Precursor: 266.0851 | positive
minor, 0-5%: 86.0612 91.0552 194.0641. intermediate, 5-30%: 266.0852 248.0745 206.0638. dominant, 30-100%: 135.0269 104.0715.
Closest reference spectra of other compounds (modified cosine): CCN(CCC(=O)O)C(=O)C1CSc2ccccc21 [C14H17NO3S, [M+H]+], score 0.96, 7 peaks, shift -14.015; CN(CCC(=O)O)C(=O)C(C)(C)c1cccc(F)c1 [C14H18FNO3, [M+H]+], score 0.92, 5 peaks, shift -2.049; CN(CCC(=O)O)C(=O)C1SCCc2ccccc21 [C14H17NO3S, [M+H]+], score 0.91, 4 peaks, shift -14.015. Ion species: [M+H]+. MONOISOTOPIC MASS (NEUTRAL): 265.0773. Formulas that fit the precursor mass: C7H14F3NO6 (+1.9 ppm), C13H15NO3S (+2.1 ppm), C11H17F2NS2 (+2.9 ppm), C8H10F3N5O2 (-3.2 ppm), C12H18Cl2FN (-8.3 ppm); 20 CHNOPSFCl formulas within 10 ppm. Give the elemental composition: C13H15NO3S. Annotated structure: CN(CCC(=O)O)C(=O)C1CSc2ccccc21. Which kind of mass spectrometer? Bruker timsTOF Pro 2. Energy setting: 20 eV. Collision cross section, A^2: 154.9.
